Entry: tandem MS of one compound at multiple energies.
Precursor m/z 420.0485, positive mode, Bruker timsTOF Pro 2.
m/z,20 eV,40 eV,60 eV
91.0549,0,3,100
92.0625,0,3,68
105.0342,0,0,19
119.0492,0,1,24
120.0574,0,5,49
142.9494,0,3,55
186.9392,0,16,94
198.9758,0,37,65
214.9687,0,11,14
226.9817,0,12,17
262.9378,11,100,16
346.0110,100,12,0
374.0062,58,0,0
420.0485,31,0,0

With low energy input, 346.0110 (C13H17BrNO3S+) is the prominent product ion; with high energy input, 91.0549 (C7H7+) is.
{"adduct": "[M+H]+", "formula": "C16H22BrNO5S", "smiles": "CCOC(=O)C1CCCN(S(=O)(=O)c2ccc(Br)c(OCC)c2)C1"}
